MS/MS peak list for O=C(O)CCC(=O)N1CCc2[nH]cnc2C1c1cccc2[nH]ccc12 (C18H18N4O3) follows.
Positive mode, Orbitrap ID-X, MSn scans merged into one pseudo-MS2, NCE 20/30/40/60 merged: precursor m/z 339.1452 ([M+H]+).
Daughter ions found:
tall (> 30 %) | 222.102 [C14H12N3+] 122.071 [C6H8N3+] 168.081
medium (5–30 %) | 339.145 [C18H19N4O3+] 154.065 [C11H8N+] 195.092 [C13H11N2+] 167.073 95.060 [C5H7N2+] 207.079 69.045 [C3H5N2+] 68.049 [C4H6N+] 141.070
short (≤ 5 %) | 105.045 [C6H5N2+] 205.076 [C14H9N2+] 220.087 [C14H10N3+] 115.054 [C9H7+]
